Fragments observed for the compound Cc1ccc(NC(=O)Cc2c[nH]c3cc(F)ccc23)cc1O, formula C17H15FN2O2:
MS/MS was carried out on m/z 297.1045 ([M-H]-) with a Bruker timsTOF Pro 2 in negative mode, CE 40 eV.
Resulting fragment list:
120.0452 3 "C7H6NO-"
122.0613 72 "C7H8NO-"
126.0349 6 "C9H4N-"
146.0413 100 "C9H5FN-"
148.0408 34 "C8H6NO2-"
148.0571 66 "C9H7FN-"
175.0439 2 "C10H6FNO-"
239.0760 4
CCS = 172.2
